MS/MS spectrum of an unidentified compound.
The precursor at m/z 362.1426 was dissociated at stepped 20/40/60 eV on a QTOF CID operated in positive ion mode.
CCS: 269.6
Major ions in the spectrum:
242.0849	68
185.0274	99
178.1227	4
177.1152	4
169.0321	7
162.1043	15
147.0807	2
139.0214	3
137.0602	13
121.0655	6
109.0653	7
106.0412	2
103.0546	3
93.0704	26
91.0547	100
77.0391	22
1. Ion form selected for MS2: [M+H]+
2. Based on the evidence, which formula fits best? C19H23NO4S
3. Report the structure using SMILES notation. COc1ccc(C)cc1S(=O)(=O)N1CC(C)OCC1c1ccccc1
